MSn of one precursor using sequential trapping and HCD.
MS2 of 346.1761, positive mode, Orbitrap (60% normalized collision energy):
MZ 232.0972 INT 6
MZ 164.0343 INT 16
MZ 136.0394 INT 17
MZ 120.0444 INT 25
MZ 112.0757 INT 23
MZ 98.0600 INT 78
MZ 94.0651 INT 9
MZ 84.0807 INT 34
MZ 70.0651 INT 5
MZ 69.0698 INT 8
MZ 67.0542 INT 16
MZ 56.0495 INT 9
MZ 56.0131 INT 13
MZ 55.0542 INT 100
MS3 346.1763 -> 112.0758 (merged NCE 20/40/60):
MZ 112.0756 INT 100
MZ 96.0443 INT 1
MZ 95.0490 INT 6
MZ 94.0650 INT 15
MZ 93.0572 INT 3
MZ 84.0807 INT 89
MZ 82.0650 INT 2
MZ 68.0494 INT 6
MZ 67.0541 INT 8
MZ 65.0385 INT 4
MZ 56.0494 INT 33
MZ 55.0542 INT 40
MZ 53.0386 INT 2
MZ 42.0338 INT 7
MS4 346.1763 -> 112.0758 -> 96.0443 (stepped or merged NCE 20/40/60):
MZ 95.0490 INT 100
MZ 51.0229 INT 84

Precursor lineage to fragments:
C18H24N3O4+ -(C12H14N2O3)-> C6H10NO+ -(CH4)-> C5H6NO+
Ion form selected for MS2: [M+H]+
Which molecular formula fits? C18H23N3O4
Annotated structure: O=C(O)c1ccc(NC(=O)C2CCN(C(=O)N3CCCC3)CC2)cc1
